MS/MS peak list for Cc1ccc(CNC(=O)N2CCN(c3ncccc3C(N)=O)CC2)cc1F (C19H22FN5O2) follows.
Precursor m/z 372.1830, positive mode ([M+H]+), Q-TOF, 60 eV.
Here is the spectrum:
173.0716|25
162.0701|7
161.0719|35
147.0562|100
145.0768|17
135.0559|71
134.0477|10
133.0770|8
133.0405|13
131.0609|13
123.0613|32
121.0404|6
119.0608|24
107.0612|21
92.0502|8
78.0350|10
CCS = 188.5
